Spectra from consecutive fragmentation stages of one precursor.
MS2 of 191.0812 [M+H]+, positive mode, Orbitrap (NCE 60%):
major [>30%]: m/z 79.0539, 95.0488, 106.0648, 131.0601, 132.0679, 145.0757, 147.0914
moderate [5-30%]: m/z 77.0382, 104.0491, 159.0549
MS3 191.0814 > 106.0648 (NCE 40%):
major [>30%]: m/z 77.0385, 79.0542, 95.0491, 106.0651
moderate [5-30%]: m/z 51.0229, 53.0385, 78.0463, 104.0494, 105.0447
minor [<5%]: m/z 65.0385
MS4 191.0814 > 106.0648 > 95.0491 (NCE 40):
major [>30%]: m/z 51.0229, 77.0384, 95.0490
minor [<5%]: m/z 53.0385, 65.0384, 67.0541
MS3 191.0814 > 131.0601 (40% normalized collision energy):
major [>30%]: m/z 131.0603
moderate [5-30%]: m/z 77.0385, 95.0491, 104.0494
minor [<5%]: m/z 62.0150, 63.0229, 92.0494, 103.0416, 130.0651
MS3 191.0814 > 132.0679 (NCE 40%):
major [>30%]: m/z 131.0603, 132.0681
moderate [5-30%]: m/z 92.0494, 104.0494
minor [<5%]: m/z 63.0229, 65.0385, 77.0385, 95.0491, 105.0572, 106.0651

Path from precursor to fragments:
C10H11N2O2+ -(C2H4O2)-> C8H7N2+
C10H11N2O2+ -(C2H3O2)-> C8H8N2+
- Write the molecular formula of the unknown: C10H10N2O2
- What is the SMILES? Cc1nc2cc(C(=O)O)ccc2n1C
